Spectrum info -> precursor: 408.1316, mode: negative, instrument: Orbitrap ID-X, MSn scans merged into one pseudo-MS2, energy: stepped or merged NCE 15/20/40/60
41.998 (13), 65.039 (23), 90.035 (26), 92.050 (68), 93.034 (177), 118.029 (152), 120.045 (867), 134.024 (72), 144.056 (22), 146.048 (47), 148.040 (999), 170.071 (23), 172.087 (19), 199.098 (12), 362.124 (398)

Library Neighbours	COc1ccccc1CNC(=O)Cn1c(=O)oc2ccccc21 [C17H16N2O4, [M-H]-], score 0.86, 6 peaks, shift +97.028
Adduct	[M+HCOO]-
Formula	C19H17N5O3
Fragments	362.124 C19H16N5O3-; 148.040 C8H6NO2-; 120.045 C7H6NO-
Neutral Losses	CH2O2 (formic acid from the adduct) to 362.124
Rdbe	14
Smiles	Cn1nc(-c2cccnc2)cc1CNC(=O)Cn1c(=O)oc2ccccc21
